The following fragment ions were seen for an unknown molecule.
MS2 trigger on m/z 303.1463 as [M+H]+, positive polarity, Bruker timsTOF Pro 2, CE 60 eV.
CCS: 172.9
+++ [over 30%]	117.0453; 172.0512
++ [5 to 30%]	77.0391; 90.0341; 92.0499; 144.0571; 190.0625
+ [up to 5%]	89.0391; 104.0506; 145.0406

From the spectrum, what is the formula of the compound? C15H18N4O3. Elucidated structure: O=C(NC1(CO)CCOCC1)c1ncn(-c2ccccc2)n1.
